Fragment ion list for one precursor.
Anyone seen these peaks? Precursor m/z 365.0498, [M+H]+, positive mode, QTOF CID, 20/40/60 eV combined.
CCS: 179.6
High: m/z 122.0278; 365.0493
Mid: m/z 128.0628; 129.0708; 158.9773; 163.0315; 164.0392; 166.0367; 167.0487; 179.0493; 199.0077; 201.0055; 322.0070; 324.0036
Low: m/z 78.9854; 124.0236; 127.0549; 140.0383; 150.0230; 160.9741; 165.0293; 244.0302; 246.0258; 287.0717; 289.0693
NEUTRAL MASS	364.0415
PRECURSOR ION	C14H19Cl2N2O3S+
FRAGMENTS	199.0077 C10H9Cl2+, 164.0392 C5H10NO3S+, 129.0708 C10H9+, 128.0628 C10H8+, 122.0278 C3H8NO2S+
FORMULA	C14H18Cl2N2O3S
RDBE	6
GROUPS	amide, sulfonamide, benzene ring, pyrrolidine, aryl chloride
SMILES	CN(CC(=O)N1CCCC1c1ccc(Cl)c(Cl)c1)S(C)(=O)=O
